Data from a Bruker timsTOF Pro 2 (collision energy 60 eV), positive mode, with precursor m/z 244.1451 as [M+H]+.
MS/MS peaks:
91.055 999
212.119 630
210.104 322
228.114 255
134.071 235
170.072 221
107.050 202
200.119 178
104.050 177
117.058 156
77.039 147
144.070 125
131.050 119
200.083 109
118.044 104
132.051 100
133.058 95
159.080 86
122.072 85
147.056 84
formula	C14H17N3O
smiles	COc1ccccc1Cc1nnc2n1CCCC2
